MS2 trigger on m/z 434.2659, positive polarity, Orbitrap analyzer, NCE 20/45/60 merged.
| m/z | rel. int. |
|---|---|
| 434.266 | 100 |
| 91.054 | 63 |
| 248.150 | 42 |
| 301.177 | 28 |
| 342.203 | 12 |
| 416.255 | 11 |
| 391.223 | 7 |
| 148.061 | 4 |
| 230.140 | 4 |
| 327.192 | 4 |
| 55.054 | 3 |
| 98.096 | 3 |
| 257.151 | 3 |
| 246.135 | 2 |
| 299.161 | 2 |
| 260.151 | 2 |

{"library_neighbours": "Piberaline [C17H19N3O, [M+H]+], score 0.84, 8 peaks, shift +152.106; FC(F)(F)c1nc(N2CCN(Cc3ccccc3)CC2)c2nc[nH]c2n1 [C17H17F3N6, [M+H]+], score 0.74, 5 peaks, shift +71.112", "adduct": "[M+H]+", "formula": "C24H31N7O", "precursor_ion": "C24H32N7O+", "fragments": "416.255 C24H30N7+; 391.223 C22H27N6O+; 342.203 C17H24N7O+; 301.177 C15H21N6O+; 91.054 C7H7+", "diagnostic_ions": "91.054 = benzyl/tropylium", "groups": "amide; tertiary amine; benzene ring; piperidine; piperazine; pyrazole; pyrimidine", "smiles": "CC1CCN(c2nc(C(=O)N3CCN(Cc4ccccc4)CC3)nc3c2cnn3C)CC1"}
